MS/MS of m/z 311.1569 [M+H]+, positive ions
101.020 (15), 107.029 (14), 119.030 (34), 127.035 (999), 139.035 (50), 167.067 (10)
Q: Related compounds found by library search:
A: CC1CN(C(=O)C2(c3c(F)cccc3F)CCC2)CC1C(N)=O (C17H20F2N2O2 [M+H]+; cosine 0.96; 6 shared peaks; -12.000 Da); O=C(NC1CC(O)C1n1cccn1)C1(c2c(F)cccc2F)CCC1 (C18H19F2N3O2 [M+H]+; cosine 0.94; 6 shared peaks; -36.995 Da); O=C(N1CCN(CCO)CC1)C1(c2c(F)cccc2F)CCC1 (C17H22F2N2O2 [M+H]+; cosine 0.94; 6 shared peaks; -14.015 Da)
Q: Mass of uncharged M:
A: 310.1493
Q: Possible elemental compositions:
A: C16H20F2N2O2 (+1.1 ppm), C10H22N4O7 (+2.5 ppm), C21H23Cl (+2.6 ppm), C13H27ClN2O2S (+4.7 ppm), C14H19F5N2 (+9.0 ppm); 28 CHNOPSFCl formulas within 10 ppm
Q: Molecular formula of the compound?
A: C16H20F2N2O2
Q: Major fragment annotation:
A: 139.035 C8H5F2+, 127.035 C7H5F2+
Q: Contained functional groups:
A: amide; primary amine; benzene ring; morpholine; aryl fluoride
Q: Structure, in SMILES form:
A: NCC1CN(C(=O)C2(c3c(F)cccc3F)CCC2)CCO1
Q: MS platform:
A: Bruker timsTOF Pro 2
Q: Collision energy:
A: 60 eV
Q: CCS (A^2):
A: 165.0
